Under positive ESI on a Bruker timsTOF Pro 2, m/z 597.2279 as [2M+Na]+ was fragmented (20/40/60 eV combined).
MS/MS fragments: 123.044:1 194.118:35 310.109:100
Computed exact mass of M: 287.1191
Give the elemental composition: C13H21NO4S
State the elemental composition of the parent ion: C26H42N2NaO8S2+
Functional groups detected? amide, sulfone, furan
Resolved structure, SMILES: CCS(=O)(=O)CC(C)N(C)C(=O)c1cc(C)oc1C
